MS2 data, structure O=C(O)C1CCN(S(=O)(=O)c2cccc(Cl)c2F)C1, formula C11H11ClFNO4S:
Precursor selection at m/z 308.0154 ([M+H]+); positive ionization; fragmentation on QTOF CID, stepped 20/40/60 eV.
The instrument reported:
strong (>30%): 128.9905 192.9524 262.0103
medium (5-30%): 108.9841 156.9969 290.0050
